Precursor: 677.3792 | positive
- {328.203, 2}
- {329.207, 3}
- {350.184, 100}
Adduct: [2M+Na]+
Formula: C19H25N3O2
Instrument: Bruker timsTOF Pro 2
Collision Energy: stepped 20/40/60 eV
Ccs: 264.1
